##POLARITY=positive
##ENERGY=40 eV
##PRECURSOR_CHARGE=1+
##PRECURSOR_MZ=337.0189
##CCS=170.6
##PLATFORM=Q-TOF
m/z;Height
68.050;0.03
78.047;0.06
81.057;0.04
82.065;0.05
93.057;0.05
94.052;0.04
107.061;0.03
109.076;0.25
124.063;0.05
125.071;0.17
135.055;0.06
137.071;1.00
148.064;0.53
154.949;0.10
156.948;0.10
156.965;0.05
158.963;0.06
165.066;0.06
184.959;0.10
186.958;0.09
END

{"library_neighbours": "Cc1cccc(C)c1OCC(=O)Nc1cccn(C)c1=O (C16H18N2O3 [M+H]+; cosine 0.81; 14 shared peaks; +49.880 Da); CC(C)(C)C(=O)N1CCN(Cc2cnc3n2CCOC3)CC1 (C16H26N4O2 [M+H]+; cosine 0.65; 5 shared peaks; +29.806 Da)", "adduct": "[M+H]+", "formula": "C14H13BrN2O3", "precursor_ion": "C14H14BrN2O3+", "fragments": "154.949 C6H4Br+, 148.064 C8H8N2O+, 137.071 C7H9N2O+, 125.071 C6H9N2O+, 109.076 C6H9N2+", "smiles": "c1ccc(NC(=O)COc2ccc(Br)cc2)c(=O)n1C"}
